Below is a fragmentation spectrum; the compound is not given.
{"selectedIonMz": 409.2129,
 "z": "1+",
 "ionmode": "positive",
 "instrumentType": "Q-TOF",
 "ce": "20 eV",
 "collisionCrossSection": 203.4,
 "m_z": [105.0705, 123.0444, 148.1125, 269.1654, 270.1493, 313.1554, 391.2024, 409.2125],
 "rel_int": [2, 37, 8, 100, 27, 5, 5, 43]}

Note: [M+H]+ assumed; M = 409.2129 - 1.0073 = 408.2056 Da.
10 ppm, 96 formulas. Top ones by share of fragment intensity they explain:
C17H28N8O2S +0.1 ppm, 100%
C24H28N2O4 +1.8 ppm, 100%
C14H26F2N8O4 +2.7 ppm, 100%
Result: C24H28N2O4 (+1.8 ppm, RDBE 12). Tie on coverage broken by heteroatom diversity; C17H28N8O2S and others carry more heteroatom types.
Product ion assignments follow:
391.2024 C24H27N2O3+, loss of water (H2O)
313.1554 C18H21N2O3+, loss of C6H8O
270.1493 C17H20NO2+, loss of C7H9NO2
269.1654 C17H21N2O+, loss of C7H8O3
148.1125 C10H14N+, loss of C14H15NO4
123.0444 C7H7O2+, loss of C17H22N2O2
Matched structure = N-{1-[(2,5-dimethylfuran-3-yl)formamido]-3-phenylbutan-2-yl}-2,5-dimethylfuran-3-carboxamide, C24H28N2O4, Cc1cc(C(=O)NCC(NC(=O)c2cc(C)oc2C)C(C)c2ccccc2)c(C)o1
